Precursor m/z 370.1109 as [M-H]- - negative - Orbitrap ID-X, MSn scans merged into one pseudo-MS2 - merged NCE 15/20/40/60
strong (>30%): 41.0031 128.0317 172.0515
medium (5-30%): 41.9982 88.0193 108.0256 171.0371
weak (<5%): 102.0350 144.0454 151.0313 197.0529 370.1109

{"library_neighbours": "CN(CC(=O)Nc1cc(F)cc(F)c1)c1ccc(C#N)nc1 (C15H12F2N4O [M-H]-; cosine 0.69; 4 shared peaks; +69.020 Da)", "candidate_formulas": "C21H22FNS2 (+1.1 ppm), C18H15F2N5O2 (-3.2 ppm), C11H20F6N3O2P (-4.2 ppm), C13H27ClN3O3PS (-4.7 ppm); 52 CHNOPSFCl formulas within 5 ppm", "formula": "C18H15F2N5O2", "fragments": "172.0515 C9H6N3O-, 171.0371 C7H5F2N2O-, 128.0317 C6H4F2N-, 108.0256 C6H3FN-, 88.0193 C6H2N-, 41.9982 CNO-, 41.0031 C2HO-", "groups": "urea; benzene ring; pyridine; aryl fluoride", "smiles": "O=C(NCCn1nc(-c2cccnc2)ccc1=O)Nc1ccc(F)cc1F"}
